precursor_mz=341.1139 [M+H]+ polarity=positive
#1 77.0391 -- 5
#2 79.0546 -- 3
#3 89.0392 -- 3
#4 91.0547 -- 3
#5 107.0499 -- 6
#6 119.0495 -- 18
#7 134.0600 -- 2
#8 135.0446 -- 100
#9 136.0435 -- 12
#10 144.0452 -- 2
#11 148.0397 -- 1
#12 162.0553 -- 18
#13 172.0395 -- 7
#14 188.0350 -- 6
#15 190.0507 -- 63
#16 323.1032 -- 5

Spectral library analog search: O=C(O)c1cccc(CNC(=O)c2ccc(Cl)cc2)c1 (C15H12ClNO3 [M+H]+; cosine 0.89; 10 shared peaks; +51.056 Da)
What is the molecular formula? C18H16N2O5
MS2 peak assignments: 323.1032 C18H15N2O4+; 190.0507 C10H8NO3+; 188.0350 C10H6NO3+; 172.0395 C10H6NO2+; 162.0553 C9H8NO2+; 135.0446 C8H7O2+; 119.0495 C8H7O+; 107.0499 C7H7O+
Please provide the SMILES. O=C(NCc1cccc(C(=O)O)c1)c1cccc2c1OC(C)C(=O)N2
Which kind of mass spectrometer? Bruker timsTOF Pro 2
Collision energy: 40 eV
CCS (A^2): 182.3
